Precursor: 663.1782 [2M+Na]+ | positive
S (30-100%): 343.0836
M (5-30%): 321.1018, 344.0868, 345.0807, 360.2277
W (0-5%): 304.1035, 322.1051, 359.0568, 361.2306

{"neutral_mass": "320.0943", "formula": "C14H16N4O3S", "fragments": "343.0836 C14H16N4NaO3S+", "instrument": "Bruker timsTOF Pro 2", "collision_energy": "20 eV", "ccs": "252.3"}
